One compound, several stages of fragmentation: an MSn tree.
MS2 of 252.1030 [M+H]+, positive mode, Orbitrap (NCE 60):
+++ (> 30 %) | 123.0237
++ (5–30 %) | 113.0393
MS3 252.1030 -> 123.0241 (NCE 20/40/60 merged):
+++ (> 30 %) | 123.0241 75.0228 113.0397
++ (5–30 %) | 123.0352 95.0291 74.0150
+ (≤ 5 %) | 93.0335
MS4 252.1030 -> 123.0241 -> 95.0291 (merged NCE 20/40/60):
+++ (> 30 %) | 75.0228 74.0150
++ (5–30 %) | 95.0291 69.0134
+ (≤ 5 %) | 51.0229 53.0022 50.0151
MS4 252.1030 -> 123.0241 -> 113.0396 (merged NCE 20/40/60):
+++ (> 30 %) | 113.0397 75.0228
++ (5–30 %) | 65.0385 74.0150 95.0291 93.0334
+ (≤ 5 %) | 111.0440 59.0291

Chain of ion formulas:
C13H15FNO3+ -(C6H11NO2)-> C7H4FO+ -(CO)-> C6H4F+
1. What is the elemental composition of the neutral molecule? C13H14FNO3
2. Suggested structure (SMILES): O=C(O)C1CCCN(C(=O)c2ccccc2F)C1
